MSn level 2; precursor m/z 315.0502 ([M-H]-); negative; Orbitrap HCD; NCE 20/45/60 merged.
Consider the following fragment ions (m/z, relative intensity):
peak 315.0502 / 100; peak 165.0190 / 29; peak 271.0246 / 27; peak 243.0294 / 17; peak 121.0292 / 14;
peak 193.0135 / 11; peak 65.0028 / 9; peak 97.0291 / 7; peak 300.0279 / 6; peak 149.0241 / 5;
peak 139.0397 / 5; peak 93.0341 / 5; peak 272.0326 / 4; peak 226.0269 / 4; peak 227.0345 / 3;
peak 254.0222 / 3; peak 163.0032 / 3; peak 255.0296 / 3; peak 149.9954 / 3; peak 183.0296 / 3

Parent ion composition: C16H11O7-. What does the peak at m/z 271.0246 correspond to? C14H7O6-. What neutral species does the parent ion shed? CH3 (a methyl radical) to 300.0279. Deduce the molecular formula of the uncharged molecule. C16H12O7. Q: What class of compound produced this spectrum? Phenylpropanoids and polyketides / Flavonoids. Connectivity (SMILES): COc1cc(O)cc2oc(-c3ccc(O)c(O)c3)c(O)c(=O)c12. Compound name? Azaleatin. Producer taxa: Rhododendron luteum, Rhododendron dauricum, Carya illinoinensis, Rhododendron zoelleri and others.
